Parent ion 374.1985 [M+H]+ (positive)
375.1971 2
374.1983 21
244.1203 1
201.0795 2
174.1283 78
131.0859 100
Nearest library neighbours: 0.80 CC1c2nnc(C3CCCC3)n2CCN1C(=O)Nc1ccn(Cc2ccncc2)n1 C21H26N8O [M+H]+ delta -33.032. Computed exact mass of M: 373.1903. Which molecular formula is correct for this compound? C22H23N5O. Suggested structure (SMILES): CN(Cc1nnc2n(C)c(=O)c3ccccc3n12)C1CCCc2ccccc21. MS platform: Bruker timsTOF Pro 2. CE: 20 eV. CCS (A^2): 177.9.
